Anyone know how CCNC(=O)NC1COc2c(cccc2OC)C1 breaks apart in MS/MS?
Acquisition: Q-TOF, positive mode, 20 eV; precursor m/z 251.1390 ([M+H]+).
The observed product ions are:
(163.0761 999); (251.1397 618); (137.0605 499); (180.1028 420); (131.0497 124); (135.0811 52)
Ion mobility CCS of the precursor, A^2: 156.5
